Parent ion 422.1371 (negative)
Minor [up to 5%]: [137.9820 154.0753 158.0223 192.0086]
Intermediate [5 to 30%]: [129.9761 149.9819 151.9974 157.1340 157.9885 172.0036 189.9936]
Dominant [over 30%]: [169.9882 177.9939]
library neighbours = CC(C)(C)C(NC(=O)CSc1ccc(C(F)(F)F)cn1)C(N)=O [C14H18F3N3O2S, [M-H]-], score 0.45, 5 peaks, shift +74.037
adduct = [M+HCOO]-
candidate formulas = C24H18F3N (-0.6 ppm), C16H22F3N3O2S (+1.1 ppm), C13H23F4N3O3S (-1.9 ppm), C17H25ClFNO5 (-4.3 ppm), C13H23N5O6S (+5.3 ppm); 106 CHNOPSFCl formulas within 10 ppm
formula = C16H22F3N3O2S
precursor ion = C17H23F3N3O4S-
smiles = CCN(CC(=O)NC(C)(C)C)C(=O)CSc1ccc(C(F)(F)F)cn1
instrument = Bruker timsTOF Pro 2
collision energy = 60 eV
ccs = 195.0
